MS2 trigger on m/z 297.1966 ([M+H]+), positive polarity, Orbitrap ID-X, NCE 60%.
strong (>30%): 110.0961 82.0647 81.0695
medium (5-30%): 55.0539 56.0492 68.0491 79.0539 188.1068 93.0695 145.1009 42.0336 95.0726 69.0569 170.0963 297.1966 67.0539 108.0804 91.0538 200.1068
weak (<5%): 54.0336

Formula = C19H24N2O
Class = Organoheterocyclic compounds > Isoquinolines and derivatives > Isoquinolones and derivatives
Groups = lactam, tertiary amine, benzene ring, piperidine
Smiles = O=C1c2cccc3c2C(CCC3)CN1C1CN2CCC1CC2
Name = Palonosetron
